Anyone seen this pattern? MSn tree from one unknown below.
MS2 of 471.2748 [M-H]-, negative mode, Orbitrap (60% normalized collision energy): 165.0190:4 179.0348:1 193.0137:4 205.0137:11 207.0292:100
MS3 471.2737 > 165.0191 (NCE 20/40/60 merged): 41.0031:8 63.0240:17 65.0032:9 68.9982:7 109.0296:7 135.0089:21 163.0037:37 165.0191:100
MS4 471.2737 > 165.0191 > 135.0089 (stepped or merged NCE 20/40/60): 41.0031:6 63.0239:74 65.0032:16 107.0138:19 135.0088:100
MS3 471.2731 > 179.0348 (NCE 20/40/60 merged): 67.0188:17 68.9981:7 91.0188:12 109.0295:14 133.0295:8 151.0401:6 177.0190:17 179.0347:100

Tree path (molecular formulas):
C28H39O6- -(C20H34O2)-> C8H5O4- -(CH2O)-> C7H3O3-
C28H39O6- -(C19H32O2)-> C9H7O4-
formula	C28H40O6
smiles	C1CC2C(C3C(CCC3(C)C(CC(C)C)c3c(O)c(C=O)c(O)c(C=O)c3O)C1(C)O)C2(C)C
main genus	Eucalyptus
